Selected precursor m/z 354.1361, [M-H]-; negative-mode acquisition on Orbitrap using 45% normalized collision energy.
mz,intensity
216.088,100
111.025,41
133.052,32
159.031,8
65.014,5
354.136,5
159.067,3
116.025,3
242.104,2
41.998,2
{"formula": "C18H18FN5O2", "smiles": "CC1CNC(=O)c2cnn3ccc(nc23)NC(C)c2cc(F)ccc2O1", "name": "Repotrectinib"}
